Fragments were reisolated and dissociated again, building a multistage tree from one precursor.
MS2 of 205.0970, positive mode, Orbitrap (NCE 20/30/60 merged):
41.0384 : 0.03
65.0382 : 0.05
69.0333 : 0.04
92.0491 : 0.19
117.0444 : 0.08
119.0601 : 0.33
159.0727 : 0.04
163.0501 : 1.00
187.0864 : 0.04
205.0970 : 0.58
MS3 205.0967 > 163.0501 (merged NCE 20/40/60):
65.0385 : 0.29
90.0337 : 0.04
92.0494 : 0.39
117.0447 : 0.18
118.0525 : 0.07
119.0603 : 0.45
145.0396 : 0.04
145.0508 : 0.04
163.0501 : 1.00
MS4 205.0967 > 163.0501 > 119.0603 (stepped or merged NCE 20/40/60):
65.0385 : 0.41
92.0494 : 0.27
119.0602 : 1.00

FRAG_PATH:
C11H13N2O2+ -(C3H6)-> C8H7N2O2+ -(CO2)-> C7H7N2+
Question: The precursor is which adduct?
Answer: [M+H]+
Question: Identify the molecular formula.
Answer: C11H12N2O2
Question: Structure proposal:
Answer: CC(C)n1cnc2cc(C(=O)O)ccc21
